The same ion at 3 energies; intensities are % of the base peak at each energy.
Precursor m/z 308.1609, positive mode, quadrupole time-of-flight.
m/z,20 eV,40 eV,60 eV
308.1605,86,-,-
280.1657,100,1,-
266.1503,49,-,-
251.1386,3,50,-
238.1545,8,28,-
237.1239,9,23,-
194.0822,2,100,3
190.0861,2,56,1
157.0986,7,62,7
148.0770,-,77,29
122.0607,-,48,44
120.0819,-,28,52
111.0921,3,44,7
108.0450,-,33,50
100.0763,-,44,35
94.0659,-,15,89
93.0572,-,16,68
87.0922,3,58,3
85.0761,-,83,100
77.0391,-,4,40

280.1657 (C14H22N3O3+) is most intense at low collision energy but is overtaken by 85.0761 (C4H9N2+) at high collision energy.
What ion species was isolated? [M+H]+. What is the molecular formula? C15H21N3O4. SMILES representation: CC(=O)Nc1ccc(OCC(O)CN2CCNC(=O)C2)cc1. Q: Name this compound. N-{4-[2-hydroxy-3-(3-oxopiperazin-1-yl)propoxy]phenyl}acetamide.
